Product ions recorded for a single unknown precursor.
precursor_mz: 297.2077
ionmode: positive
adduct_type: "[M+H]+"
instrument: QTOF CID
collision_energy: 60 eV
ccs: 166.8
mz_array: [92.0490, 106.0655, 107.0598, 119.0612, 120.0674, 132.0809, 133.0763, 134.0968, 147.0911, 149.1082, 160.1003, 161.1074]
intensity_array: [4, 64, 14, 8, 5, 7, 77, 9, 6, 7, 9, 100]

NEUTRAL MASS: 296.2001
FORMULA: C18H24N4
GROUPS: tertiary amine, aniline nitrogen, pyridine, pyrrolidine
NAME: methyl[2-(pyridin-4-yl)ethyl]{[6-(pyrrolidin-1-yl)pyridin-3-yl]methyl}amine
SMILES: c1(CN(C)CCc2ccncc2)ccc(N2CCCC2)nc1
